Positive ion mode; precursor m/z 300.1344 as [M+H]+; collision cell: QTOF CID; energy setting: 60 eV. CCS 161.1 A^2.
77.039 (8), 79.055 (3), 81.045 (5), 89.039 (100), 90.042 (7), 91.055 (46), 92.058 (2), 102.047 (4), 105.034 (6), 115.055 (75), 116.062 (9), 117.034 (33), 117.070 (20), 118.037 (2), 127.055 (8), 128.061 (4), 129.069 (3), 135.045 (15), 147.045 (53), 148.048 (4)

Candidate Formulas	C16H17N3O3 (+0.4 ppm), C13H21ClF3NO (+2.5 ppm), C16H17F4N (-8.7 ppm); 31 CHNOPSFCl formulas within 10 ppm
Formula	C16H17N3O3
Groups	amide, benzene ring, pyrazole
Smiles	O=C(Cn1cccn1)NCC1(c2ccc3c(c2)OCO3)CC1
